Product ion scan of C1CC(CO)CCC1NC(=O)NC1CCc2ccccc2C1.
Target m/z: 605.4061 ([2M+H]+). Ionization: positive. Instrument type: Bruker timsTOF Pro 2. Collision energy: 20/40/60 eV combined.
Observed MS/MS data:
{"mz": 95.0859, "int": 0.03} (C7H11+)|{"mz": 130.1230, "int": 0.03} (C7H16NO+)|{"mz": 131.0858, "int": 0.17} (C10H11+)|{"mz": 148.1128, "int": 0.03} (C10H14N+)|{"mz": 191.1184, "int": 0.02} (C11H15N2O+)|{"mz": 303.2073, "int": 1.00} (C18H27N2O2+)
Collision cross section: 260.8
